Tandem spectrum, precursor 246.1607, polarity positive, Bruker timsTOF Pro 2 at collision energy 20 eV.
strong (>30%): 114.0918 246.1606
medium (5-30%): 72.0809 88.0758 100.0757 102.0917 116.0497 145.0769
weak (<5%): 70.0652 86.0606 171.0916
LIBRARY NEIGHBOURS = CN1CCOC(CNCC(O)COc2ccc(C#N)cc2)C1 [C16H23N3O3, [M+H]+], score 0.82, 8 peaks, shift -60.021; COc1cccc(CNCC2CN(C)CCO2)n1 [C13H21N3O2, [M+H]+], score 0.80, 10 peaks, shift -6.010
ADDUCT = [M+H]+
FORMULA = C14H19N3O
PRECURSOR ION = C14H20N3O+
FRAGMENTS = 145.0769 C9H9N2+; 116.0497 C8H6N+; 114.0918 C6H12NO+; 102.0917 C5H12NO+; 88.0758 C4H10NO+
DIAGNOSTIC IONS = 100.0757 = methylene-morpholinium
RDBE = 7
SMILES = CN1CCOC(CNCc2cccc(C#N)c2)C1
